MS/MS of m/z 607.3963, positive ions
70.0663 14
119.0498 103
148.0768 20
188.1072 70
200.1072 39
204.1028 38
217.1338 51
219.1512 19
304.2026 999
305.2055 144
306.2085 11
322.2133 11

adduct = [2M+H]+
neutral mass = 303.1947
formula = C17H25N3O2
fragments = 304.2026 C17H26N3O2+, 217.1338 C13H17N2O+, 200.1072 C13H14NO+, 188.1072 C12H14NO+, 119.0498 C8H7O+
groups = amide, primary amine, tertiary amine, benzene ring, morpholine, pyrrolidine
smiles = NCC1CCN(C(=O)c2cccc(CN3CCOCC3)c2)C1
instrument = Bruker timsTOF Pro 2
collision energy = stepped 20/40/60 eV
ccs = 243.9
